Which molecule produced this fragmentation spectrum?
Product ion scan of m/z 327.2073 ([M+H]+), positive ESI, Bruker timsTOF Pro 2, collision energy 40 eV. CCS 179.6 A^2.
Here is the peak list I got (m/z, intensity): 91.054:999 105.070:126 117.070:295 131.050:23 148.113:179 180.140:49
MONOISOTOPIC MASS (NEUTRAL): 326.1994
What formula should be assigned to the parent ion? C20H27N2O2+
Q: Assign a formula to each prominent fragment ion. 180.140 C11H18NO+; 148.113 C10H14N+; 117.070 C9H9+; 105.070 C8H9+; 91.054 C7H7+
m/z 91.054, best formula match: C7H7+
Which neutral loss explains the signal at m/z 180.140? C9H9NO
Diagnostic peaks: 91.054 = benzyl/tropylium
Q: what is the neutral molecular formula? C20H26N2O2
DBE: 9
Q: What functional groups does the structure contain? methoxy; urea; benzene ring
Enter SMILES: CN(C(=O)NCc1cccc(C)c1)C(COC)Cc1ccccc1
